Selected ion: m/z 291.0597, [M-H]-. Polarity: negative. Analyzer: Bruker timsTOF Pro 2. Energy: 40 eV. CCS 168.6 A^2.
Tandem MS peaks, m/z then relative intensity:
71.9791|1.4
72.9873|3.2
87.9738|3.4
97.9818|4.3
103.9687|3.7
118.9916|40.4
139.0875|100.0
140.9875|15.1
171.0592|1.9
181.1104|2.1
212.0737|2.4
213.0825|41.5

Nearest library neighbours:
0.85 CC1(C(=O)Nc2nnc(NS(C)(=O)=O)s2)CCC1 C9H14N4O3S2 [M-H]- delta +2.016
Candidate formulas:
C9H16N4O3S2 (+2.0 ppm), C7H18FN2O5PS (+4.0 ppm), C15H17O2PS (-5.9 ppm), C9H16F3O5P (-6.1 ppm), C9H13FN4O4S (+9.7 ppm); 56 CHNOPSFCl formulas within 10 ppm
Chemical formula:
C9H16N4O3S2
Suggested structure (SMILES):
CCC(C)(C)C(=O)Nc1nnc(NS(C)(=O)=O)s1
Name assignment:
N-(5-methanesulfonamido-1,3,4-thiadiazol-2-yl)-2,2-dimethylbutanamide
